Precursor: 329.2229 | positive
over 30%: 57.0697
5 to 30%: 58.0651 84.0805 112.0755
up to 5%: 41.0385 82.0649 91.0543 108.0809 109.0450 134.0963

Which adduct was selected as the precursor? [M+H]+. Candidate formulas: C13H28N8S (-0.4 ppm), C20H28N2O2 (+1.7 ppm), C17H29FN2O3 (-1.8 ppm), C18H33O3P (-3.4 ppm), C15H29ClN6 (+4.3 ppm); 12 CHNOPSFCl formulas within 5 ppm. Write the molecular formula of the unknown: C20H28N2O2. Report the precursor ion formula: C20H29N2O2+. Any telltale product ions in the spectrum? 84.0805 = tetrahydropyridinium (piperidine type), 57.0697 = butyl cation. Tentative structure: c1cccc2c1CC(C)N2C(=O)C1CCN(C(=O)C(C)(C)C)CC1. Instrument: Orbitrap ID-X. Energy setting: NCE 60.
